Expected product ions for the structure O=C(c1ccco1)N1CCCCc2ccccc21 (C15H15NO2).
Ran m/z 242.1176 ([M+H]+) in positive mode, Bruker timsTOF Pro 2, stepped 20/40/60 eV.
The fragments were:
picco 77.039: 8; picco 95.013: 55; picco 104.050: 5; picco 127.054: 5; picco 132.045: 45; picco 146.060: 4; picco 146.097: 3; picco 154.066: 6; picco 172.076: 3; picco 174.091: 4; picco 242.118: 100
